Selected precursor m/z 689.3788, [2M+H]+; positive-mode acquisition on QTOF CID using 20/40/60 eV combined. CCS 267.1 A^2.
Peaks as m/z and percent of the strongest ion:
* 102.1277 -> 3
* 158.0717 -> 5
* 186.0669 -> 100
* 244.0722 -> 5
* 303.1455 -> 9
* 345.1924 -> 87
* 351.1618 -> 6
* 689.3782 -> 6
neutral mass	344.1848
formula	C18H24N4O3
fragments	345.1924 C18H25N4O3+, 303.1455 C15H19N4O3+, 186.0669 C10H8N3O+
rdbe	9
smiles	Cc1nc(-c2cccc(C(=O)OCC(=O)N(C(C)C)C(C)C)c2)n[nH]1
